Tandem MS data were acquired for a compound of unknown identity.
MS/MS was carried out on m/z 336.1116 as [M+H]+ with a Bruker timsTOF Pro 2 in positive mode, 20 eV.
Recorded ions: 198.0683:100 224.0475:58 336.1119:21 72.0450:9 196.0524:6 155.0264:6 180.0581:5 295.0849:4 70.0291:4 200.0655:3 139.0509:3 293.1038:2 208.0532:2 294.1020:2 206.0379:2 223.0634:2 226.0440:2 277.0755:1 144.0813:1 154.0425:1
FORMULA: C16H18ClN3O3
SMILES: Cc1noc(C)c1NC(=O)N1CCOC(c2ccccc2Cl)C1
NAME: 2-(2-chlorophenyl)-N-(3,5-dimethyl-1,2-oxazol-4-yl)morpholine-4-carboxamide
